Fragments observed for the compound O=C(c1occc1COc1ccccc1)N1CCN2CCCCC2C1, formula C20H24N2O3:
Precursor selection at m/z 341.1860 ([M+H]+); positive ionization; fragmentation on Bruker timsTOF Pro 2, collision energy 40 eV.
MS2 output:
mz,intensity,formula
96.081,3,C6H10N+
109.029,34,C6H5O2+
120.081,3,C8H10N+
123.092,3,C7H11N2+
137.108,76,C8H13N2+
138.116,100,C8H14N2+
145.065,3,C10H9O+
152.071,5,C8H10NO2+
173.060,6,C11H9O2+
201.055,4,C12H9O3+
204.103,2,C12H14NO2+
247.145,6,C14H19N2O2+
Collision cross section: 172.2
